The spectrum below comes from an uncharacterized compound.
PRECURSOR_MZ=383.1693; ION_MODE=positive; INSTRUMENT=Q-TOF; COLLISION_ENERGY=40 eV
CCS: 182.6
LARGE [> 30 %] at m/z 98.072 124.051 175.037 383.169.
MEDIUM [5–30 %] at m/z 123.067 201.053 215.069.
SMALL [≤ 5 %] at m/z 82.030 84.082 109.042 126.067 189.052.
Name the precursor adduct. [M+H]+
Which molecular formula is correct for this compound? C18H21F3N4O2
Output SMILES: c1cc(CC2(C)CCCN2C(=O)c2cnn(C)c2N)ccc1OC(F)(F)F
Name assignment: 1-methyl-4-(2-methyl-2-{[4-(trifluoromethoxy)phenyl]methyl}pyrrolidine-1-carbonyl)-1H-pyrazol-5-amine
